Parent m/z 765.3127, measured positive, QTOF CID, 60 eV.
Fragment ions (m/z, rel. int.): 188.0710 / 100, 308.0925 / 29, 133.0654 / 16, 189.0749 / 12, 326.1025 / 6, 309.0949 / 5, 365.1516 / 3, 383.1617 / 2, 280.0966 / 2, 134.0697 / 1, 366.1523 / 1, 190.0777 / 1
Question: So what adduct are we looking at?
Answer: [2M+H]+
Question: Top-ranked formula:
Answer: C21H22N2O5
Question: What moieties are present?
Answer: amide; alcohol; methoxy; benzene ring
Question: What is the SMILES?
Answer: c1(OCc2ncc(-c3ccc(OC)cc3)o2)cccc(C(=O)NCC(C)O)c1
Question: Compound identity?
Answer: N-(2-hydroxypropyl)-3-{[5-(4-methoxyphenyl)-1,3-oxazol-2-yl]methoxy}benzamide
